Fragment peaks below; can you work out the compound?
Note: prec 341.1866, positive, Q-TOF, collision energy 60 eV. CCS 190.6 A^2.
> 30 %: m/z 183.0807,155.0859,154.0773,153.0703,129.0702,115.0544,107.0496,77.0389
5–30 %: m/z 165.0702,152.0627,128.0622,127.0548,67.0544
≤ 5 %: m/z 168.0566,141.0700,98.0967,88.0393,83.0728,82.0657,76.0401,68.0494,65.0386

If [M+H]+ is correct, the neutral compound is 341.1866 - 1.0073 = 340.1793 Da.
Of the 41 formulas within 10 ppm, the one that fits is C20H24N2O3 (+1.9 ppm, RDBE 10).
With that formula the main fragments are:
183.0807 C13H11O+, loss of C7H14N2O2
155.0859 C12H11+, loss of C8H14N2O3
154.0773 C12H10+, loss of C8H15N2O3
153.0703 C12H9+, loss of C8H16N2O3
107.0496 C7H7O+, loss of C13H18N2O2; hydroxybenzyl
77.0389 C6H5+, loss of C14H20N2O3; phenyl
67.0544 C5H7+, loss of C15H18N2O3
With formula C20H24N2O3, the structure that explains the spectrum is C(NC(=O)N(C)CC1CC(O)C1)c1ccc(Oc2ccccc2)cc1.
